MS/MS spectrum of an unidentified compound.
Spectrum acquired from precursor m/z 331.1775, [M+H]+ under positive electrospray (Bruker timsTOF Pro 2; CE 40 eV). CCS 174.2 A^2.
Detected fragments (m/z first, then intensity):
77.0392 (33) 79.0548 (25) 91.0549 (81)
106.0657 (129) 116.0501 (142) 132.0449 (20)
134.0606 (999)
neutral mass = 330.1692
precursor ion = C17H23N4O3+
fragments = 134.0606 C8H8NO+; 116.0501 C8H6N+; 106.0657 C7H8N+; 91.0549 C7H7+; 77.0392 C6H5+
diagnostic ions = 77.0392 = phenyl
formula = C17H22N4O3
rdbe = 9
groups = amide, aniline nitrogen, benzene ring, morpholine
smiles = C1C(c2nnc(C(C)C)o2)OCCN1C(=O)c1ccccc1NC
